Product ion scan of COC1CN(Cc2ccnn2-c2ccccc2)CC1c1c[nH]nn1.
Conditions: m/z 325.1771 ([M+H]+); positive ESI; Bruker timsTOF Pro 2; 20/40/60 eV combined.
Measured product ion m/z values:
77.039 | 0.03 = C6H5+ / 103.055 | 0.09 / 117.058 | 0.15 / 128.056 | 0.03 / 130.066 | 0.55 / 155.062 | 0.02 = C10H7N2+
156.069 | 0.07 = C10H8N2+ / 157.077 | 1.00 = C10H9N2+ / 159.092 | 0.02 = C10H11N2+ / 186.103 | 0.03 = C11H12N3+ / 325.177 | 0.34 = C17H21N6O+
Ion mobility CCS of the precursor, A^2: 172.8
